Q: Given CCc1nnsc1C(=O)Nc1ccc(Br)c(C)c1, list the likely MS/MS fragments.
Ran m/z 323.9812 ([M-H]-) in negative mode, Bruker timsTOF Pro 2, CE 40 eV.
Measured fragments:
69.9890 = 24%
78.9190 = 9% = Br-
85.0125 = 100%
Ion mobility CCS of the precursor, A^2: 166.0
